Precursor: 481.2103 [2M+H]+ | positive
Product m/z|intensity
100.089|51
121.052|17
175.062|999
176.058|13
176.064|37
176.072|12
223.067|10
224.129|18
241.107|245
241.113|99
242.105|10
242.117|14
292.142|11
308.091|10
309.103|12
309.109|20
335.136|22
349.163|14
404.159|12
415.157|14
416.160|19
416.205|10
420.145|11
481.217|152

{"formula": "C13H12N4O", "fragments": "241.107 C13H13N4O+, 175.062 C8H7N4O+", "smiles": "n1ccncc1-c1noc(C2CC3C=CC2C3)n1", "instrument": "Bruker timsTOF Pro 2", "collision_energy": "stepped 20/40/60 eV", "ccs": "222.9"}
